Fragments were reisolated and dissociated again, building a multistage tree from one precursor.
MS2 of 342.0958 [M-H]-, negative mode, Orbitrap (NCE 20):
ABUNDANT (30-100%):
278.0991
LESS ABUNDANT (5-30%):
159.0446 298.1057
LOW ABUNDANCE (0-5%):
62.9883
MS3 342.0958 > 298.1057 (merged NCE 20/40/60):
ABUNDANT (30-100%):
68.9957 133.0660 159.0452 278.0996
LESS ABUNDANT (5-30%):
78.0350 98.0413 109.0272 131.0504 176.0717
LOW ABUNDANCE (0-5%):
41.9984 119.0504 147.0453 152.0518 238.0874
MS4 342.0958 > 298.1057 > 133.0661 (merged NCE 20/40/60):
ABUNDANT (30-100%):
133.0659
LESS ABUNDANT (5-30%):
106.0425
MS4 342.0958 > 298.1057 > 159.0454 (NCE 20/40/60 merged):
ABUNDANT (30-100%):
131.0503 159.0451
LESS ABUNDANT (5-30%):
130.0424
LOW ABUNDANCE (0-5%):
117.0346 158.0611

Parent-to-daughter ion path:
C16H15F3NO4- -(CO2)-> C15H15F3NO2- -(C6H6F3NO)-> C9H9O-
C16H15F3NO4- -(CO2)-> C15H15F3NO2- -(C5H8F3N)-> C10H7O2-
{"formula": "C16H16F3NO4", "smiles": "O=C(C1COc2ccccc2C1)N1CCC(C(=O)O)(C(F)(F)F)C1"}
